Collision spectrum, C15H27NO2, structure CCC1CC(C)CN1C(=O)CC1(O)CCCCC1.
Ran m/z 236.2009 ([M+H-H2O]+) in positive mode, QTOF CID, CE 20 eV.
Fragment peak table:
Strong (>30%): m/z 236.2015 [C15H26NO+] 140.1074 [C8H14NO+]
Medium (5-30%): m/z 112.1124 [C7H14N+] 97.1013 [C7H13+]
Weak (<5%): m/z 84.0809 [C5H10N+]
